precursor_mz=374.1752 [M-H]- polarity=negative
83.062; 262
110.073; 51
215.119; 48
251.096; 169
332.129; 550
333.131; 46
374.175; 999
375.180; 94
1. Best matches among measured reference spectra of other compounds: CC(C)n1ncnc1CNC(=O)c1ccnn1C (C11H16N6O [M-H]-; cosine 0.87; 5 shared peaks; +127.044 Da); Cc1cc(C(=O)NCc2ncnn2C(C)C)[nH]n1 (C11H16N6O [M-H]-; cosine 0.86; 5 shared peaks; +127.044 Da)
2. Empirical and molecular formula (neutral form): C19H26ClN5O
3. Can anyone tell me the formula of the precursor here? C19H25ClN5O-
4. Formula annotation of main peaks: 332.129 C16H19ClN5O-; 251.096 C13H16ClN2O-; 110.073 C5H8N3-
5. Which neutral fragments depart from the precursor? C3H6 (propene) to 332.129
6. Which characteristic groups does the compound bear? amide; aniline nitrogen; benzene ring; piperidine; aryl chloride
7. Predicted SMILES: CC1CCCCN1C(=O)c1ccc(NCc2ncnn2C(C)C)cc1Cl
8. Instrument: Bruker timsTOF Pro 2
9. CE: 20/40/60 eV combined
10. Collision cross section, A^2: 196.6
